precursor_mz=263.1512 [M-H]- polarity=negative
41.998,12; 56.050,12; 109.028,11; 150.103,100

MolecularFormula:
C13H20N4O2
Suggested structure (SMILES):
CC(C)(C)c1ncc(NC(=O)N2CCOCC2)cn1
Instrument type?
Orbitrap ID-X
Energy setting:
NCE 60%
